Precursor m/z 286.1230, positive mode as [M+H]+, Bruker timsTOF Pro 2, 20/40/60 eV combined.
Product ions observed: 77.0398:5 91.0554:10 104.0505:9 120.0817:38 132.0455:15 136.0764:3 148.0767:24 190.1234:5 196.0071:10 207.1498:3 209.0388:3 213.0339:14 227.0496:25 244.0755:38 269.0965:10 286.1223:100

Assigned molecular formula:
C12H19N3O3S
Enter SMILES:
CC(C)N(C)C(=O)c1ccc(CNS(N)(=O)=O)cc1
